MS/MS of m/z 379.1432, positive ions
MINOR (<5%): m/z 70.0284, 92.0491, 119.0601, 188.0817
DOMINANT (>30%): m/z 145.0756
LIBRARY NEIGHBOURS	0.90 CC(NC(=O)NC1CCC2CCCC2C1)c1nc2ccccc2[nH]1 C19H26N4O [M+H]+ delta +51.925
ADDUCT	[M+H]+
FORMULA	C17H22N4O4S
PRECURSOR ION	C17H23N4O4S+
FRAGMENTS	188.0817 C10H10N3O+, 145.0756 C9H9N2+, 92.0491 C6H6N+
GROUPS	sulfone; urea; benzene ring; morpholine; imidazole
SMILES	CC(NC(=O)N1CCOC2(CCS(=O)(=O)C2)C1)c1nc2ccccc2[nH]1
INSTRUMENT	Orbitrap ID-X
COLLISION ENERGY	60% (normalized)
